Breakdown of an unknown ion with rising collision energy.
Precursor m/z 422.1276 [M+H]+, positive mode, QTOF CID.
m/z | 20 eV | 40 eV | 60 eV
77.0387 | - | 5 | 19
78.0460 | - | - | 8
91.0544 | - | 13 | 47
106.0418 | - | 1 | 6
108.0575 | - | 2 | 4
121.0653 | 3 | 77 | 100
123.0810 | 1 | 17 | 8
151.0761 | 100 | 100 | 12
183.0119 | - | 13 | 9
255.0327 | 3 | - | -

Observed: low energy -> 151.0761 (C9H11O2+) base peak; high energy -> 121.0653 (C8H9O+) base peak.
Which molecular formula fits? C20H23NO7S
Please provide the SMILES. COc1ccc(OC)c(CNC(=O)CCS(=O)(=O)c2ccc3c(c2)OCCO3)c1
